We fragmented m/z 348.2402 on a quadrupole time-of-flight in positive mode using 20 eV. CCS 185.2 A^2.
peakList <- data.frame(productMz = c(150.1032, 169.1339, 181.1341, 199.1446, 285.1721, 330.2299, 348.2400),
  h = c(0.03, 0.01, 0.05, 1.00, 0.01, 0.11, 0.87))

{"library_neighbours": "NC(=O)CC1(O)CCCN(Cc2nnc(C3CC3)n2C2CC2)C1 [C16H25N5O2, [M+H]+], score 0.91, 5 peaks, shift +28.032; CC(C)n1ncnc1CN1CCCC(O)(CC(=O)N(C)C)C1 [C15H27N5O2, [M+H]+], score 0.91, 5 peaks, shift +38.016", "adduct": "[M+H]+", "candidate_formulas": "C18H29N5O2 (+2.3 ppm), C13H30ClN9 (+4.8 ppm), C13H27F2N9 (-8.1 ppm), C16H28F3N5 (+9.3 ppm); 13 CHNOPSFCl formulas within 10 ppm", "formula": "C18H29N5O2", "smiles": "CN(C)C(=O)CC1(O)CCCN(Cc2nnc(C3CC3)n2C2CC2)C1"}
